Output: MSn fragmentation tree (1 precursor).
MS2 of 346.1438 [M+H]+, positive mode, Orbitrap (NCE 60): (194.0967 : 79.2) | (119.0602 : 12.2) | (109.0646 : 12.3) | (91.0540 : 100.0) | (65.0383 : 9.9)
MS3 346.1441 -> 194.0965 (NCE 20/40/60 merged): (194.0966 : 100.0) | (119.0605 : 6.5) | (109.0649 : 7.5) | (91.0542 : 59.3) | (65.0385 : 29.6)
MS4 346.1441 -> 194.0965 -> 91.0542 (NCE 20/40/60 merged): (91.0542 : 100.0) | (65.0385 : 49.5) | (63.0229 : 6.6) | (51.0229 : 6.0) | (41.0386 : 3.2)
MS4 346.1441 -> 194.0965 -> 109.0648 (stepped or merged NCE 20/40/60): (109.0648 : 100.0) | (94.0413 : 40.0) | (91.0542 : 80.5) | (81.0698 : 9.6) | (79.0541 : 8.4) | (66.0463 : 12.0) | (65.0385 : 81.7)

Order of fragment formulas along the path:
C22H20NO3+ -(C8H8O3)-> C14H12N+ -(C7H5N)-> C7H7+
Composition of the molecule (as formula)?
C22H19NO3
Give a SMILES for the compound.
COC(=O)c1ccccc1OC(=Nc1ccc(C)cc1)c1ccccc1
